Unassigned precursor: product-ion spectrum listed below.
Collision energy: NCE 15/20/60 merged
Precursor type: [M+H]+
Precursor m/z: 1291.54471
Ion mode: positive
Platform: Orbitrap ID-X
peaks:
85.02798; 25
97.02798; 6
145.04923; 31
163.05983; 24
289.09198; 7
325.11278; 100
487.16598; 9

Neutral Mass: 1290.5364
Precursor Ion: C56H91O33+
Fragments: 487.16598 C18H31O15+, 163.05983 C6H11O5+, 145.04923 C6H9O4+, 97.02798 C5H5O2+, 85.02798 C4H5O2+
Formula: C56H90O33
Rdbe: 12
Groups: ester; alcohol; glycoside
Smiles: C=C1CC23CCC4C(C)(C(=O)OC5OC(CO)C(O)C(OC6OC(CO)C(O)C(O)C6O)C5OC5OC(CO)C(O)C(O)C5O)CCCC4(C)C2CCC1(OC1OC(CO)C(O)C(OC2OC(CO)C(O)C(O)C2O)C1OC1OC(CO)C(O)C(O)C1O)C3
Name: Rebaudioside m
